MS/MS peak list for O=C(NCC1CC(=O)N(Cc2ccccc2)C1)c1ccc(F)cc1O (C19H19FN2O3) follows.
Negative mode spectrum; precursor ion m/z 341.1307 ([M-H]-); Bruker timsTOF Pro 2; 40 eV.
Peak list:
[91.0181 [9] "C6H3O-" / 111.0249 [100] "C6H4FO-" / 136.0199 [5] "C7H3FNO-" / 154.0308 [14] "C7H5FNO2-" / 167.0388 [2] "C8H6FNO2-" / 190.0669 [2] "C11H9FNO-" / 203.1184 [3] "C12H15N2O-" / 341.1305 [61] "C19H18FN2O3-"]
Ion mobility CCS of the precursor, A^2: 193.1
